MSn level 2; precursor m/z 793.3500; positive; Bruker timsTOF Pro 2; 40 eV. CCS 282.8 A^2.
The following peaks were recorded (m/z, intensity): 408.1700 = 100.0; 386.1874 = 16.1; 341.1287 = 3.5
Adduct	[2M+Na]+
Formula	C21H24FN3O3
Rdbe	11
